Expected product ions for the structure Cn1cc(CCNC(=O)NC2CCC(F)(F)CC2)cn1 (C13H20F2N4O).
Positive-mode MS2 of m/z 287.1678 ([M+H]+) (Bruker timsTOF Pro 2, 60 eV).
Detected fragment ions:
strong (>30%): 109.0767
medium (5-30%): 67.0425 [C4H5N+] 68.0502 [C4H6N+] 77.0396 79.0554 82.0662 [C5H8N+] 83.0615 [C4H7N2+] 94.0533 99.0610 [C6H8F+]
weak (<5%): 80.0502 81.0458 93.0452 [C5H5N2+]
